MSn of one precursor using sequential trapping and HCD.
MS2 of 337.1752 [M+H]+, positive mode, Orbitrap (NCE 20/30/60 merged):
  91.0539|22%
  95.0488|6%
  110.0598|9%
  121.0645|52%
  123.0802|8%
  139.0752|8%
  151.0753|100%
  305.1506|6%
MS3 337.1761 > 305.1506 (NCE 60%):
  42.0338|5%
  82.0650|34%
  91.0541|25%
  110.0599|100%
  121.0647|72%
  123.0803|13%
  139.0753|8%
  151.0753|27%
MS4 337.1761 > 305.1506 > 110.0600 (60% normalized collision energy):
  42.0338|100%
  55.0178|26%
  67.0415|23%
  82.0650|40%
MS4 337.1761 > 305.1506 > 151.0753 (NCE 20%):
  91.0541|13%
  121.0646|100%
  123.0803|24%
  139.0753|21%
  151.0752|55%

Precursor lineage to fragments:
C17H25N2O5+ -(CH4O)-> C16H21N2O4+ -(C10H13NO3)-> C6H8NO+
C17H25N2O5+ -(CH4O)-> C16H21N2O4+ -(C7H10N2O2)-> C9H11O2+
Question: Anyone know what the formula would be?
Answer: C17H24N2O5
Question: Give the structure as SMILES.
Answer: COCCN1CC(C(=O)NCc2cc(OC)ccc2OC)CC1=O
Question: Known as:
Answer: N-(2,5-DIMETHOXYBENZYL)-1-(2-METHOXYETHYL)-5-OXO-3-PYRROLIDINECARBOXAMIDE
